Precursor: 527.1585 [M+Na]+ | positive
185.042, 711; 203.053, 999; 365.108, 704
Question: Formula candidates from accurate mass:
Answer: C18H32O16 (+0.5 ppm), C19H36O11S2 (-1.2 ppm), C18H30Cl2N10OS (-1.8 ppm), C13H26F6N8O4S (-1.8 ppm), C19H34Cl2F4O6 (+4.8 ppm); 208 CHNOPSFCl formulas within 5 ppm
Question: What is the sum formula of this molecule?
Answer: C18H32O16
Question: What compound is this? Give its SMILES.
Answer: OCC1OC(CO)(OC2OC(CO)C(O)C(O)C2O)C(OC2OC(CO)C(O)C(O)C2O)C1O
Question: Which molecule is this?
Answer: Melezitose
Question: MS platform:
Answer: Orbitrap ID-X
Question: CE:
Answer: NCE 45
